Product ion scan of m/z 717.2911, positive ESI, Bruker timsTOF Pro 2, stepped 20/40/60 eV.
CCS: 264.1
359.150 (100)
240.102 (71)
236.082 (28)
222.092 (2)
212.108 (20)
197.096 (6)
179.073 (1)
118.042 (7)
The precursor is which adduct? [2M+H]+. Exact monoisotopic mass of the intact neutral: 358.1430. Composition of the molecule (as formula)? C21H18N4O2. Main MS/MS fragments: 359.150 C21H19N4O2+; 240.102 C15H14NO2+; 236.082 C14H10N3O+; 212.108 C14H14NO+; 118.042 C6H4N3+. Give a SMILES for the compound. COc1ccccc1NC(=O)c1ccc(Cn2nnc3ccccc32)cc1. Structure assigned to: 4-(1H-1,2,3-benzotriazol-1-ylmethyl)-N-(2-methoxyphenyl)benzamide.
